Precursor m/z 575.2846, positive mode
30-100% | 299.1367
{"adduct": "[2M+Na]+", "neutral_mass": "276.1474", "formula": "C15H20N2O3", "instrument": "Bruker timsTOF Pro 2", "collision_energy": "stepped 20/40/60 eV", "ccs": "245.9"}
